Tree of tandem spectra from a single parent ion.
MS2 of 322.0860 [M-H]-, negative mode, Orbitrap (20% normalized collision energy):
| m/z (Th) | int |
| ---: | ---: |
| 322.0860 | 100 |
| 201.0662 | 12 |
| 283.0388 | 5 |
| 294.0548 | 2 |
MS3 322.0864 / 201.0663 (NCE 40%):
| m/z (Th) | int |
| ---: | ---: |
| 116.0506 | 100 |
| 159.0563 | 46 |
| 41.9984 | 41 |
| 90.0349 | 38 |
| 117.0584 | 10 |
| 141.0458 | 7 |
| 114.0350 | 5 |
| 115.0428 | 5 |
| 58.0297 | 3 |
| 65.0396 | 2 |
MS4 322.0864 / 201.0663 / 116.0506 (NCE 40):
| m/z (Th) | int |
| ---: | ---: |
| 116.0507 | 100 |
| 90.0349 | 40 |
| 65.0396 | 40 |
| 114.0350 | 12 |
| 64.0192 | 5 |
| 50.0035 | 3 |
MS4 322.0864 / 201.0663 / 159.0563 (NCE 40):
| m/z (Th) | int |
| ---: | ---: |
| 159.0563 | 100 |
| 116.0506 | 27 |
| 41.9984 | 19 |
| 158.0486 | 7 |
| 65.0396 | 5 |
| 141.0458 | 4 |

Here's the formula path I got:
C14H16N3O4S-, minus C3H7NO2S gives C11H9N2O2-, minus C3H3NO2 gives C8H6N-
C14H16N3O4S-, minus C3H7NO2S gives C11H9N2O2-, minus C2H2O gives C9H7N2O-
Question: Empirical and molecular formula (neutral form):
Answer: C14H17N3O4S
Question: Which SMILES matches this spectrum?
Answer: O=C1CC(c2ccc(NS(=O)(=O)N3CCC3)cc2)CC(=O)N1
